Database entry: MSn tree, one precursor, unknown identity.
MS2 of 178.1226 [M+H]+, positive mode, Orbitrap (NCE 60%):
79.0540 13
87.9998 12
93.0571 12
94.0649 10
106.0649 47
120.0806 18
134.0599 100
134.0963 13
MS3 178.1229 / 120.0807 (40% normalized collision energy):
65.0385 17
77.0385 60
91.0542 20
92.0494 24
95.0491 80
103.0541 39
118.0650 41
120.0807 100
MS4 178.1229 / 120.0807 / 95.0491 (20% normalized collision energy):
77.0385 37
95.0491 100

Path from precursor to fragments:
C11H16NO+, minus C3H6O gives C8H10N+
1. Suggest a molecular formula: C11H15NO
2. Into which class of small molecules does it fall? Benzene and substituted derivatives / Benzoyl derivatives
3. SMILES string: c1cc(C=O)ccc1N(CC)CC
4. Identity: 4-(Diethylamino)benzaldehyde
